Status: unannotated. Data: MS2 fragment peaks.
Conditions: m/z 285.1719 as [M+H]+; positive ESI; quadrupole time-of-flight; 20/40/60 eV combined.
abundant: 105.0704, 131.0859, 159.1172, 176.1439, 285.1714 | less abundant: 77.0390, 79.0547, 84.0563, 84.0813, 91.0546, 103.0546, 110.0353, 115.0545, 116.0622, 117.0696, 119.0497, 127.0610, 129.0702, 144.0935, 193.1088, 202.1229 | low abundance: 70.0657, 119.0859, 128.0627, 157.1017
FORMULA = C16H20N4O
SMILES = Cc1ccc(C2CCCCN2C(=O)Nc2cn[nH]c2)cc1
